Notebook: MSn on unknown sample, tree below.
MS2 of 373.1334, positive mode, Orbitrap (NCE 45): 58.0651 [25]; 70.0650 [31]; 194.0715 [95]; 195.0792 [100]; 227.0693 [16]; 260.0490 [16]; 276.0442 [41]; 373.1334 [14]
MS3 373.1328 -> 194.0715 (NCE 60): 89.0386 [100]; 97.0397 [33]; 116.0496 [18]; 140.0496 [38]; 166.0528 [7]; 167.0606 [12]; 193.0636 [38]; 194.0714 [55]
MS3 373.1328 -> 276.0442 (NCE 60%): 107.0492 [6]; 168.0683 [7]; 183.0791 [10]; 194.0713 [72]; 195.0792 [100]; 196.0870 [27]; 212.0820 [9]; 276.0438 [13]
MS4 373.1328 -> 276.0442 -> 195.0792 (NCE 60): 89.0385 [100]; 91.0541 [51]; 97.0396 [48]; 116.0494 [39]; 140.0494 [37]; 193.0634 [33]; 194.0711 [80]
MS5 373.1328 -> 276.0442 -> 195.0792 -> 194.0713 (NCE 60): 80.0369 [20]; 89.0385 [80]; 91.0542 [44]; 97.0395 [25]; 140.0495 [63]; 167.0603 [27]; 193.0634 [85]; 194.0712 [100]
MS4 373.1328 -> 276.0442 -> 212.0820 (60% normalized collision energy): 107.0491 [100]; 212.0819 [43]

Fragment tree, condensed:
C18H21N4O3S+ -(C6H13NO3S)-> C12H8N3+
Question: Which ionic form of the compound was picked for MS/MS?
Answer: [M+H]+
Question: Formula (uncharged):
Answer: C18H20N4O3S
Question: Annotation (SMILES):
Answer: CC1CN(S(=O)(=O)c2cccc(-c3cn4cccnc4n3)c2)CC(C)O1
